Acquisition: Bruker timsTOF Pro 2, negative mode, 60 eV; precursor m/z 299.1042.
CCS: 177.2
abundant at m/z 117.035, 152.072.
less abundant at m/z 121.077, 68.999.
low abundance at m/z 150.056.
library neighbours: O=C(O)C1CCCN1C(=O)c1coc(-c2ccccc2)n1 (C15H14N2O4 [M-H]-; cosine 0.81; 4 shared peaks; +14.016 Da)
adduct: [M-H]-
formula: C16H16N2O4
smiles: O=C(O)C1CCCCN1C(=O)c1coc(-c2ccccc2)n1
